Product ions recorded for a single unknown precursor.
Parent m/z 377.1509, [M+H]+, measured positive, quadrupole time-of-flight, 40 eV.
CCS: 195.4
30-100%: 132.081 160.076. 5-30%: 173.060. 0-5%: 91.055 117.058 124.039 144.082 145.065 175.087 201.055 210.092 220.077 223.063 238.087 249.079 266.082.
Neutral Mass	376.1423
Fragments	266.082 C16H12NO3+; 238.087 C15H12NO2+; 201.055 C12H9O3+; 173.060 C11H9O2+; 160.076 C10H10NO+; 132.081 C9H10N+; 117.058 C8H7N+; 91.055 C7H7+
Diagnostic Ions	91.055 = benzyl/tropylium
Formula	C22H20N2O4
Smiles	O=C(NCCN1C(=O)Cc2ccccc21)c1occc1COc1ccccc1
Name	N-[2-(2-oxo-2,3-dihydro-1H-indol-1-yl)ethyl]-3-(phenoxymethyl)furan-2-carboxamide
